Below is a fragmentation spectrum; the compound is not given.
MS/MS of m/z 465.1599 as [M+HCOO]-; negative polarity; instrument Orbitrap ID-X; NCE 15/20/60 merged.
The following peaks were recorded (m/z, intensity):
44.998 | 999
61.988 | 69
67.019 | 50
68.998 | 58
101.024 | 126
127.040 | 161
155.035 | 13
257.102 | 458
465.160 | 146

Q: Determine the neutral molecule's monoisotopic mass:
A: 420.1632
Q: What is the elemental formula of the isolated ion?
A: C19H29O13-
Q: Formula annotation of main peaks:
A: 257.102 C12H17O6-; 127.040 C6H7O3-; 101.024 C4H5O3-; 68.998 C3HO2-; 67.019 C4H3O-; 44.998 CHO2-
Q: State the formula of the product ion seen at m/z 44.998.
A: CHO2-
Q: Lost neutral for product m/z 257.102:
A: C7H12O7
Q: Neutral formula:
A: C18H28O11
Q: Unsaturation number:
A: 5
Q: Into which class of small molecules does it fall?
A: Carbohydrates and carbohydrate conjugates
Q: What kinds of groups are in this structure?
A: ester, alcohol, methoxy, glycoside
Q: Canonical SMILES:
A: COC(=O)C1=COC(OC2OC(CO)C(O)C(O)C2O)C2C(C)OC(OC)CC12
